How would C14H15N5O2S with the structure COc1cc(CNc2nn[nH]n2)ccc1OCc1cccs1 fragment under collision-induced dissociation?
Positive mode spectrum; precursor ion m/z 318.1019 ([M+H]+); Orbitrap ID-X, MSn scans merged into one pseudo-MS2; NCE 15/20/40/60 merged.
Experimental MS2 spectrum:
S >30%	53.0385, 97.0104 [C5H5S+]
M 5-30%	44.9793, 233.0629 [C13H13O2S+]
W <5%	68.9792, 137.0595 [C8H9O2+], 201.0367 [C12H9OS+]
